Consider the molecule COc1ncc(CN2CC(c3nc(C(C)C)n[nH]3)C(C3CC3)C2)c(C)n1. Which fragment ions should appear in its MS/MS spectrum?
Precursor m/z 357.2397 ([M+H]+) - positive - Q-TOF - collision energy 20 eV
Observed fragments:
# TALL (above 30% of base peak)
137.071 [C7H9N2O+], 139.087 [C7H11N2O+], 219.161 [C12H19N4+], 221.177 [C12H21N4+], 357.240 [C19H29N6O+]
# MEDIUM (5-30%)
325.214 [C18H25N6+]
Collision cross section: 189.6
